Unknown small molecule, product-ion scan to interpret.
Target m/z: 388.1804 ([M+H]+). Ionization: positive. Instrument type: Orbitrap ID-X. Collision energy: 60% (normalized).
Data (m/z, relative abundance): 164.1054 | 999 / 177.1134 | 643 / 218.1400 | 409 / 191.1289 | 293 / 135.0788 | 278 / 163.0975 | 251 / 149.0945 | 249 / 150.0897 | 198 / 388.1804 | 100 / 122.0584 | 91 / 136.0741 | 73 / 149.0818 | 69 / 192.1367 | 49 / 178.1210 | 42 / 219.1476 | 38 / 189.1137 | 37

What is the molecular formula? C19H25N5O2S
Which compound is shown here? 1-(3,4-DIMETHYLBENZENESULFONYL)-4-{2-METHYL-2H,3H-IMIDAZO[1,2-C]PYRIMIDIN-7-YL}PIPERAZINE
Annotation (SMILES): Cc1ccc(S(=O)(=O)N2CCN(C3=CC4=NC(C)CN4C=N3)CC2)cc1C
